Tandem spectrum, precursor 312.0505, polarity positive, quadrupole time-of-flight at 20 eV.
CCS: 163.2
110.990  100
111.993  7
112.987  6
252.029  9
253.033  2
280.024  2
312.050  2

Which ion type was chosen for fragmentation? [M+H]+. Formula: C14H11F2NO3S. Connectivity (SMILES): COC(=O)C(NC(=O)c1ccsc1)c1cc(F)ccc1F. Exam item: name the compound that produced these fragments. methyl 2-(2,5-difluorophenyl)-2-[(thiophen-3-yl)formamido]acetate.
